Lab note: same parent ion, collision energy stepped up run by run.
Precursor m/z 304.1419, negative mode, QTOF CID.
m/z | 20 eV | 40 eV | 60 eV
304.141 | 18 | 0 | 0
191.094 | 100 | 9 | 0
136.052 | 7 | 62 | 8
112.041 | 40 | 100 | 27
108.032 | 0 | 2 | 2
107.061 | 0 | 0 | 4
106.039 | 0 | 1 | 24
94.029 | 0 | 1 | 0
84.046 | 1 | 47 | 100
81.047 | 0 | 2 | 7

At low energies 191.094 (C9H11N4O-) dominates the spectrum; 84.046 (C4H6NO-) does so at high energies.
Question: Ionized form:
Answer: [M-H]-
Question: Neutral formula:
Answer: C14H19N5O3
Question: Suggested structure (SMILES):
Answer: CNC(=O)C1CC(=O)N(C2CN(C(=O)c3cn[nH]c3C)C2)C1
Question: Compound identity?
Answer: N-methyl-1-[1-(5-methyl-1H-pyrazole-4-carbonyl)azetidin-3-yl]-5-oxopyrrolidine-3-carboxamide
